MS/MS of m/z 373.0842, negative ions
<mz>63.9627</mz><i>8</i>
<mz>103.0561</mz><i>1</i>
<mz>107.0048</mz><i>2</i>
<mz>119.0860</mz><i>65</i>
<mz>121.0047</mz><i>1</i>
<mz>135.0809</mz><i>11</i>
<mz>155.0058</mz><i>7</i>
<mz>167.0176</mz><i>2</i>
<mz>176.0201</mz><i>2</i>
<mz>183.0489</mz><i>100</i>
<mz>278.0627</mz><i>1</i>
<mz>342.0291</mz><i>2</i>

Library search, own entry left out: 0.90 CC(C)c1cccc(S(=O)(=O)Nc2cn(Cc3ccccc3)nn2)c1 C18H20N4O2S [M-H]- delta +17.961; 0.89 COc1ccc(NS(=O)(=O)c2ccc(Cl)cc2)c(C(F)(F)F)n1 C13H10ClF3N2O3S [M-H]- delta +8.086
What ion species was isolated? [M-H]-
Formulas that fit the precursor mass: C16H17F3N2O3S (+0.7 ppm), C11H20F5O6P (-0.8 ppm), C13H22Cl2F2N4S (+1.2 ppm), C14H19F4O5P (+2.3 ppm); 152 CHNOPSFCl formulas within 10 ppm
Neutral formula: C16H17F3N2O3S
Annotation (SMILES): COc1ccc(NS(=O)(=O)c2ccc(C(C)C)cc2)c(C(F)(F)F)n1
MS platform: Bruker timsTOF Pro 2
CE: 60 eV
CCS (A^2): 184.1
